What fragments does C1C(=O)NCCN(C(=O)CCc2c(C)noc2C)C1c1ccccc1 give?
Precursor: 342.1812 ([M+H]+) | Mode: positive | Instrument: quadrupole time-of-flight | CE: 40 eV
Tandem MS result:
m/z = 77.040 86.061 87.056 103.055 110.061 131.050 152.072 173.108 174.092 194.129 195.114
rel_int = 4 4 6 50 15 100 7 2 8 2 10
Collision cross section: 175.6
